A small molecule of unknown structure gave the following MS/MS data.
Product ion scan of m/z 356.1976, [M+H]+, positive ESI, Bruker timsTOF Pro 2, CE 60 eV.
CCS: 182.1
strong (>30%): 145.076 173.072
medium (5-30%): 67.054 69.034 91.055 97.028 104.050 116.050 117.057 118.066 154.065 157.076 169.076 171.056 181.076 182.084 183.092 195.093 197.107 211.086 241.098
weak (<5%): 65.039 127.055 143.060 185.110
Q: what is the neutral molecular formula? C20H25N3O3
Which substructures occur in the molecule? amide; alcohol; benzene ring; imidazole
Any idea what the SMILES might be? CN(CC1CC(O)C1)C(=O)C1CCOC1c1nccn1-c1ccccc1
Substance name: (2R,3R)-N-[(3-hydroxycyclobutyl)methyl]-N-methyl-2-(1-phenyl-1H-imidazol-2-yl)oxolane-3-carboxamide
